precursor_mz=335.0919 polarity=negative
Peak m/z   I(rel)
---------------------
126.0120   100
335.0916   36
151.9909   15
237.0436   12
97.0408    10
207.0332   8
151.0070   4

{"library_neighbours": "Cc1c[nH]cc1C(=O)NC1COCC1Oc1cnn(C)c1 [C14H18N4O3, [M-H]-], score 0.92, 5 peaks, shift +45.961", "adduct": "[M-H]-", "formula": "C15H17ClN4O3", "precursor_ion": "C15H16ClN4O3-", "groups": "amide, pyridine, pyrazole, aryl chloride", "smiles": "Cn1cc(OC2COCC2NC(=O)Cc2ccncc2Cl)cn1", "instrument": "Bruker timsTOF Pro 2", "collision_energy": "stepped 20/40/60 eV", "ccs": "173.6"}
